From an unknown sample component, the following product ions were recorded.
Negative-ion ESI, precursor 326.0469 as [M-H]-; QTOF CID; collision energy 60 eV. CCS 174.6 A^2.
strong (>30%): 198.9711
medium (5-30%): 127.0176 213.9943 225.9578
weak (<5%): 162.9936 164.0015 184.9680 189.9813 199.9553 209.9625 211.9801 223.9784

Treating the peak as [M-H]- leaves a neutral of 326.0469 + 1.0073 = 327.0542 Da.
84 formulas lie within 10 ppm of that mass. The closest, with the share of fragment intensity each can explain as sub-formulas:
C10H18NO7PS +0.1 ppm, 100%
C14H15Cl2N3O2 +0.1 ppm, 100%
C13H15ClN3O3P +0.7 ppm, 100%
C9H14FN3O7S +1.6 ppm, 100%
C11H14N5O3PS -4.0 ppm, 100%
Result: C14H15Cl2N3O2 (+0.1 ppm, RDBE 8). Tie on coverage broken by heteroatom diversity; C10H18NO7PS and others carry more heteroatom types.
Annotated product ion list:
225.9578 C8H2Cl2N3O-, loss of C6H12O
213.9943 C8H6Cl2N3-, loss of C6H8O2
189.9813 C8HClN3O-, loss of C6H13ClO
Which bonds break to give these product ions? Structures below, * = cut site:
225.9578 *C(=O)Nc1nc2cc(Cl)c(Cl)cc2n1*
213.9943 *Nc1nc2cc(Cl)c(Cl)cc2n1C
Identification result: rac-(2R,3S)-N-(5,6-dichloro-1-methyl-1H-1,3-benzodiazol-2-yl)-3-methyloxolane-2-carboxamide (C14H15Cl2N3O2) with SMILES CC1CCOC1C(=O)Nc1nc2cc(Cl)c(Cl)cc2n1C.
